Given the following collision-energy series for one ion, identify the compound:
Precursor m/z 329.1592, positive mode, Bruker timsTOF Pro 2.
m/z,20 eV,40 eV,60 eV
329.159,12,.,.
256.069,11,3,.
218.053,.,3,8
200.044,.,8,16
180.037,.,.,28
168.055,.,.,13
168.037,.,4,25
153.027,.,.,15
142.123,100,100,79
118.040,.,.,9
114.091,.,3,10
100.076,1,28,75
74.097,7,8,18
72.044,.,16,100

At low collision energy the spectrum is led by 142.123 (C8H16NO+); at high energy, 72.044 (C3H6NO+) takes over.
Question: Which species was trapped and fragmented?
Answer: [M+H]+
Question: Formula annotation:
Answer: C15H19F3N4O
Question: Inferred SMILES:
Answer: CCN(CC)C(=O)CCCNc1nc(C(F)(F)F)ccc1C#N
Question: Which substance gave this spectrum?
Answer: 4-{[3-cyano-6-(trifluoromethyl)pyridin-2-yl]amino}-N,N-diethylbutanamide
